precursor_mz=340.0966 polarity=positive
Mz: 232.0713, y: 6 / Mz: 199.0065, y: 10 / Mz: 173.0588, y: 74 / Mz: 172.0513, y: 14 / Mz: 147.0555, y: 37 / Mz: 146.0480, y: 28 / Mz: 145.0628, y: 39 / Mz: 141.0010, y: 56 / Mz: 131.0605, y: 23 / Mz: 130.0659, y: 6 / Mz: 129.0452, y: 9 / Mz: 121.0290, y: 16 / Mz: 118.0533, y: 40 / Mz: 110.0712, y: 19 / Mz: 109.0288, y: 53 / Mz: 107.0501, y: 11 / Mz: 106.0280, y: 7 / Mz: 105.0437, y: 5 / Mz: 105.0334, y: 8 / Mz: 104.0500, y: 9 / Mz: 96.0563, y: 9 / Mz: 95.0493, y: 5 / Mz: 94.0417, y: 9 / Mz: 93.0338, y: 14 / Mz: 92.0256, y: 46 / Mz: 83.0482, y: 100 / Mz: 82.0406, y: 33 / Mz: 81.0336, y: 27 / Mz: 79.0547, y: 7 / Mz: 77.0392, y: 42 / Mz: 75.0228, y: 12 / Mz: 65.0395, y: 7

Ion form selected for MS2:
[M+H]+
Molecular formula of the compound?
C14H17N3O5S
Assign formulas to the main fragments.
141.0010 C6H5O2S+; 82.0406 C3H4N3+; 77.0392 C6H5+
Putative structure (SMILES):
CC(C)n1ccc(NS(=O)(=O)c2ccc(OCC(=O)O)cc2)n1
What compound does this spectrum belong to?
2-(4-{[1-(propan-2-yl)-1H-pyrazol-3-yl]sulfamoyl}phenoxy)acetic acid
Instrument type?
Bruker timsTOF Pro 2
CE:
60 eV
Collision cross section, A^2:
244.6
